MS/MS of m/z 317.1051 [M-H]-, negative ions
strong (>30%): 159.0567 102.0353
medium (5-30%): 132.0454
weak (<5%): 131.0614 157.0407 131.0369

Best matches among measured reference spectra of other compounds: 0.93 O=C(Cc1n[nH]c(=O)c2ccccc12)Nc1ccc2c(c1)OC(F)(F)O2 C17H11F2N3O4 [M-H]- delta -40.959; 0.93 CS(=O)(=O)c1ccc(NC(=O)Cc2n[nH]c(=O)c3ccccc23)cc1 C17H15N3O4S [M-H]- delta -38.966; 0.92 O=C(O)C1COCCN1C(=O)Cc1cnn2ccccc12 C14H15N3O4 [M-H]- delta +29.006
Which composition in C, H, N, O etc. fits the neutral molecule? C18H14N4O2
Major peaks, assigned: 159.0567 C9H7N2O-; 132.0454 C8H6NO-; 102.0353 C7H4N-
Name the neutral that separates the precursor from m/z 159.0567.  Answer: C9H6N2O
Structure, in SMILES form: Cc1ccc(C#N)cc1NC(=O)Cc1n[nH]c(=O)c2ccccc12
Which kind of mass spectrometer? Bruker timsTOF Pro 2
CE: 40 eV
CCS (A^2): 175.1
